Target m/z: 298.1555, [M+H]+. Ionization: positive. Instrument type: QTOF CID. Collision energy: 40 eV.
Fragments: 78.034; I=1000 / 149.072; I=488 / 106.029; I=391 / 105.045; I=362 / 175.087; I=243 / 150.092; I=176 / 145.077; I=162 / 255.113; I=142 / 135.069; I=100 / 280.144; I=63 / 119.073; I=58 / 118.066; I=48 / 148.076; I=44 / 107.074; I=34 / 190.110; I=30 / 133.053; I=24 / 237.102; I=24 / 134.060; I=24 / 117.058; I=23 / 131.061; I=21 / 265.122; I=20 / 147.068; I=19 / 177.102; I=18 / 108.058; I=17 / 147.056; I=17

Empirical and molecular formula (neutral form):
C17H19N3O2
Top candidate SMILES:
COc1cccc(N2CCN(C(=O)c3ccccn3)CC2)c1
Which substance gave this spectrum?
1-(3-methoxyphenyl)-4-(pyridine-2-carbonyl)piperazine
